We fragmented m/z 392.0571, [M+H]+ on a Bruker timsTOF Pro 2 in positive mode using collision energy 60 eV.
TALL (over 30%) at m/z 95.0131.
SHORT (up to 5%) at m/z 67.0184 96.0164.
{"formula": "C18H15Cl2N3O3", "smiles": "c1cc(C(=O)N2CCC(c3nc(-c4c(Cl)cccc4Cl)no3)CC2)co1", "name": "4-[3-(2,6-dichlorophenyl)-1,2,4-oxadiazol-5-yl]-1-(furan-3-carbonyl)piperidine"}
